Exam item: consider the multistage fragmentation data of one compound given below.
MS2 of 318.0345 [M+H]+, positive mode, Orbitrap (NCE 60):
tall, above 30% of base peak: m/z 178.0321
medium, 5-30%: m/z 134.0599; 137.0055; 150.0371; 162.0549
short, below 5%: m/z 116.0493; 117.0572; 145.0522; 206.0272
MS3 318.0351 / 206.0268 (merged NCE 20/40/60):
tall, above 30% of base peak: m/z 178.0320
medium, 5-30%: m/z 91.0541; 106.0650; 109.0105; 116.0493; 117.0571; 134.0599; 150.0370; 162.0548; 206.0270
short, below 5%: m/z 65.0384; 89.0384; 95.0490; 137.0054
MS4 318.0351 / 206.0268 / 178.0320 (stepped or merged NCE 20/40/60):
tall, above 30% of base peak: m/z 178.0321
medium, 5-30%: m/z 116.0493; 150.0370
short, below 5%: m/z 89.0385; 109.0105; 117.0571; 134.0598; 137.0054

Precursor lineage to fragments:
C16H13ClNO2S+, minus C6H5Cl gives C10H8NO2S+, minus CO gives C9H8NOS+
Best-fit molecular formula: C16H12ClNO2S
Exam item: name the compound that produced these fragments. 3-[(4-chlorophenyl)sulfanyl]-4-hydroxy-1-methyl-2(1H)-quinolinone
Suggested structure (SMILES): Cn1c(=O)c(Sc2ccc(Cl)cc2)c(O)c2ccccc21
